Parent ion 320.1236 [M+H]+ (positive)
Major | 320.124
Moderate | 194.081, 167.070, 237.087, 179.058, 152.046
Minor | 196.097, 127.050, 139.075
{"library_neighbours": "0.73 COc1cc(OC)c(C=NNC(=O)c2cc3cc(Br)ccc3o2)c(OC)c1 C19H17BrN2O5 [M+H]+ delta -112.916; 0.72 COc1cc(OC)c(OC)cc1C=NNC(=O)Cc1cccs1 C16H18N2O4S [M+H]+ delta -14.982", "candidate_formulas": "C12H21ClF3NO3 (+0.4 ppm), C18H22ClNS (+0.5 ppm), C15H17N3O5 (-1.6 ppm), C10H17F4N3O4 (+2.5 ppm); 21 CHNOPSFCl formulas within 5 ppm", "formula": "C15H17N3O5", "smiles": "COc1cc(OC)c(OC)cc1C=NNC(=O)c1cc(C)on1", "instrument": "Orbitrap ID-X", "collision_energy": "NCE 20%"}
